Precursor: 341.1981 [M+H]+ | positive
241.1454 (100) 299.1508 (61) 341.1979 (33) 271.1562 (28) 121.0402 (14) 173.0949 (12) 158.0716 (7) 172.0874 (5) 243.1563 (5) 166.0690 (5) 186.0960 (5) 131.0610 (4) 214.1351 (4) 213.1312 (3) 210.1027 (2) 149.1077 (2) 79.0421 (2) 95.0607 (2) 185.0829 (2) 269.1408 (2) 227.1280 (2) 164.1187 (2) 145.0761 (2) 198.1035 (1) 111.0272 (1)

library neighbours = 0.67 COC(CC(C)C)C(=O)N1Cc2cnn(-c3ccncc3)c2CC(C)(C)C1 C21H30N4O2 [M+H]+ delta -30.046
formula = C19H24N4O2
precursor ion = C19H25N4O2+
smiles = C=CCOCC(=O)N1Cc2cnn(-c3ccncc3)c2CC(C)(C)C1
instrument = Bruker timsTOF Pro 2
collision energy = 40 eV
ccs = 187.6
